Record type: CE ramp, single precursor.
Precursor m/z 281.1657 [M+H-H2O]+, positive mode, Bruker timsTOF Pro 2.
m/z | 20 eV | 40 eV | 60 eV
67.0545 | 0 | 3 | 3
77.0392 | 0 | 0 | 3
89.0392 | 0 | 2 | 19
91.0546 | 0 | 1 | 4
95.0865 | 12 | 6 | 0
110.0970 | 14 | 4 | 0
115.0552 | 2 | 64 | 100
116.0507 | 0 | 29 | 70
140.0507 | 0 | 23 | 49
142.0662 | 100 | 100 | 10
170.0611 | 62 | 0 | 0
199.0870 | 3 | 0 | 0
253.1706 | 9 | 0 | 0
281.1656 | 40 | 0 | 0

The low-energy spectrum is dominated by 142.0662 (C10H8N+), the high-energy spectrum by 115.0552 (C9H7+).
fragments	170.0611 C11H8NO+, 142.0662 C10H8N+, 140.0507 C10H6N+, 116.0507 C8H6N+, 115.0552 C9H7+, 110.0970 C7H12N+, 95.0865 C7H11+
formula	C18H22N2O2
smiles	CC1(O)CCCN(C(=O)C2(c3ccc(C#N)cc3)CC2)CC1
